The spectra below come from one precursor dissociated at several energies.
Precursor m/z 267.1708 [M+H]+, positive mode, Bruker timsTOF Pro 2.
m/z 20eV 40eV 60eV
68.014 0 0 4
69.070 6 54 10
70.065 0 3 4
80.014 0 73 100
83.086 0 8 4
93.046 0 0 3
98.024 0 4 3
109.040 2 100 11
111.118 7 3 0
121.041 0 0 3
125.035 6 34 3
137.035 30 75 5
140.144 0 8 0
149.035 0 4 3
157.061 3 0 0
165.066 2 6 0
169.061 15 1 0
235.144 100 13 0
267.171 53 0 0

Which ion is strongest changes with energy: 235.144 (C13H19N2O2+) at the low end, 80.014 (C4H2NO+) at the high end.
Question: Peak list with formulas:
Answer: 235.144 C13H19N2O2+, 169.061 C7H9N2O3+, 137.035 C6H5N2O2+, 125.035 C5H5N2O2+, 109.040 C5H5N2O+, 80.014 C4H2NO+, 69.070 C5H9+
Question: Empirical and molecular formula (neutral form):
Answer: C14H22N2O3
Question: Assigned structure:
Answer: N1(Cc2oncc2C(=O)OC)CCCC1C(C)(C)C
